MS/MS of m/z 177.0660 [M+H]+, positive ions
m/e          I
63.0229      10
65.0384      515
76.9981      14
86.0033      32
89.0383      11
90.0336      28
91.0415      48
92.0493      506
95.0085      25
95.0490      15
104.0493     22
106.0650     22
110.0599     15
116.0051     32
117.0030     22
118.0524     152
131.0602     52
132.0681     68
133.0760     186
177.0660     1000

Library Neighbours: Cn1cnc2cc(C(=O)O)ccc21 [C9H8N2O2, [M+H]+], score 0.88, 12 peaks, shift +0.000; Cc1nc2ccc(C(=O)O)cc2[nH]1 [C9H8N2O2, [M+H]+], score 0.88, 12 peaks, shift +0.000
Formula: C9H8N2O2
Fragments: 133.0760 C8H9N2+, 132.0681 C8H8N2+, 118.0524 C7H6N2+
Neutral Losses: CO2 (carbon dioxide) to 133.0760
Smiles: Cn1nc2ccccc2c1C(=O)O
Name: 2-Methyl-2H-indazole-3-carboxylic acid
Instrument: Orbitrap ID-X, MSn scans merged into one pseudo-MS2
Collision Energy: NCE 20/40/45/60 merged
